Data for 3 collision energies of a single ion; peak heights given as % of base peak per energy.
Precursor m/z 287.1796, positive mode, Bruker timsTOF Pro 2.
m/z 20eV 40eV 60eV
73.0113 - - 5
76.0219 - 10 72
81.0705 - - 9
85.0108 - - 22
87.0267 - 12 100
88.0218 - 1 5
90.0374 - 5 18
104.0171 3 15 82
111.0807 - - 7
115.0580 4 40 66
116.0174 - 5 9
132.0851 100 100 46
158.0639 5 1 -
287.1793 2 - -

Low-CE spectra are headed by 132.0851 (C6H14NS+); high-CE spectra are headed by 87.0267 (C4H7S+).
- Which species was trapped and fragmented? [M+H]+
- Which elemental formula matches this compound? C14H26N2O2S
- Proposed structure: CC1CC(NC(=O)N2CCSCCC2C)CC(C)O1
